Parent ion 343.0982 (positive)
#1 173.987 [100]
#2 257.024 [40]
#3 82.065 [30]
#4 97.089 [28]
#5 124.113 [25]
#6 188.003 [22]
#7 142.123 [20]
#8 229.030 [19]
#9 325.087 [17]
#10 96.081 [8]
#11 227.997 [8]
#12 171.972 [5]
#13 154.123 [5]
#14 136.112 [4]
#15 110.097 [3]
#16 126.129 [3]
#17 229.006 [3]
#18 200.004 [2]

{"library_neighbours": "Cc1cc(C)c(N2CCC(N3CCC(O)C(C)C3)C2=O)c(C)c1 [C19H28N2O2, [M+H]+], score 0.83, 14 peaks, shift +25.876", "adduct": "[M+H]+", "neutral_mass": "342.0902", "candidate_formulas": "C13H19N4O3PS (-1.8 ppm), C16H20Cl2N2O2 (+2.2 ppm), C14H19ClN4O2S (-2.3 ppm); 102 CHNOPSFCl formulas within 10 ppm", "formula": "C16H20Cl2N2O2", "fragments": "257.024 C11H11Cl2N2O+, 229.030 C10H11Cl2N2+, 188.003 C8H8Cl2N+, 173.987 C7H6Cl2N+, 142.123 C8H16NO+, 124.113 C8H14N+, 97.089 C6H11N+, 82.065 C5H8N+", "smiles": "CC1CN(C2CCN(c3ccc(Cl)cc3Cl)C2=O)CCC1O", "instrument": "Bruker timsTOF Pro 2", "collision_energy": "40 eV", "ccs": "179.3"}
